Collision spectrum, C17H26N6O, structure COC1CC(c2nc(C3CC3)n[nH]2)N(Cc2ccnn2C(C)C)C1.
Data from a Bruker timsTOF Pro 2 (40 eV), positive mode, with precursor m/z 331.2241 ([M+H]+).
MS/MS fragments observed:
small, below 5%:
190.0998 221.1410 162.1033 110.0723
medium, 5-30%:
175.0990 207.1253
large, above 30% of base peak:
81.0455 123.0927
